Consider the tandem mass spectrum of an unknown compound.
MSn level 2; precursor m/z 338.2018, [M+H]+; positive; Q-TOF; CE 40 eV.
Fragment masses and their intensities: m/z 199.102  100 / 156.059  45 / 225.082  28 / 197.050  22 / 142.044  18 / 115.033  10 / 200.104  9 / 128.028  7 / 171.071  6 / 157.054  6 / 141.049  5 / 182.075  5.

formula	C16H27N5OS
smiles	Cc1nsc(N2CCCN(C(=O)NCC3(C)CCCC3)CC2)n1
